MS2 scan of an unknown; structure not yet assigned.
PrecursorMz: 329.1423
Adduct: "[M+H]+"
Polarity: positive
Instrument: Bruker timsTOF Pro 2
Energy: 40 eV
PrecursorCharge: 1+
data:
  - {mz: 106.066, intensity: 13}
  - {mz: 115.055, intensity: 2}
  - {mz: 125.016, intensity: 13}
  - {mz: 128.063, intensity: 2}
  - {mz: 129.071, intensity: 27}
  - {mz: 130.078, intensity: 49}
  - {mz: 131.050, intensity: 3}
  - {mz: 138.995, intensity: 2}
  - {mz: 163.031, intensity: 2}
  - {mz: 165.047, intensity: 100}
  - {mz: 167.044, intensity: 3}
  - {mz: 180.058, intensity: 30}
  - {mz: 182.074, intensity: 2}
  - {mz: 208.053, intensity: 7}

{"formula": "C19H21ClN2O", "groups": "amide, primary amine, benzene ring, pyrrolidine, aryl chloride", "smiles": "NC(CC(=O)N1CCCC1c1ccc(Cl)cc1)c1ccccc1"}
